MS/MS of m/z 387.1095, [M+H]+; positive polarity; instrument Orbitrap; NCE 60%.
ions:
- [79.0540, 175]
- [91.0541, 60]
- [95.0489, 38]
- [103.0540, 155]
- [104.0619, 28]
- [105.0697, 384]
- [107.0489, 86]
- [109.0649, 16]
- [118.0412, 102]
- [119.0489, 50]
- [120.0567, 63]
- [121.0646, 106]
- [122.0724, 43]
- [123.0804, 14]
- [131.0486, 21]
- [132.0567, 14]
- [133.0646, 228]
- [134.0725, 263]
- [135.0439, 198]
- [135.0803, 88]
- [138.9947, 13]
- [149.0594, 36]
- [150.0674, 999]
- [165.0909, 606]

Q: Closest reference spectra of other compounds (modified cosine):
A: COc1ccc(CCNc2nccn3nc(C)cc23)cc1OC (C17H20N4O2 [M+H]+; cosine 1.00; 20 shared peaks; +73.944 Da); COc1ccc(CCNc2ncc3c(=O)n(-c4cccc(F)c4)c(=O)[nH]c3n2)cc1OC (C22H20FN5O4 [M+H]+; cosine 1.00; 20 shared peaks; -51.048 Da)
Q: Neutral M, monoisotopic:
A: 386.1033
Q: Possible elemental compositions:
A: C8H19ClF4N8OS (-1.3 ppm), C17H21F2N2O2PS (-1.9 ppm), C20H19ClN2O4 (-2.9 ppm); 82 CHNOPSFCl formulas within 5 ppm
Q: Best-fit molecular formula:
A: C20H19ClN2O4
Q: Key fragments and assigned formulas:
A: 165.0909 C10H13O2+; 133.0646 C9H9O+; 105.0697 C8H9+
Q: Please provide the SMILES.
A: COc1ccc(CCNC(=O)c2cc(-c3ccccc3Cl)on2)cc1OC
